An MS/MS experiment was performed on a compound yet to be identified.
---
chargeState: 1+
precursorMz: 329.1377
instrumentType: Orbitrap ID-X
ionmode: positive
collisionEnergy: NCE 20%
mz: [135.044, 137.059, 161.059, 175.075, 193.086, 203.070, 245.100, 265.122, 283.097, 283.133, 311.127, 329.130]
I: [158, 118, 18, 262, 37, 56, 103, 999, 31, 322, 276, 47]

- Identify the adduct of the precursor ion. [M+H]+
- So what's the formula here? C19H20O5
- What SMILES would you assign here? c1cc(OC)ccc1C(=O)C(CCC(=O)O)c1ccc(OC)cc1
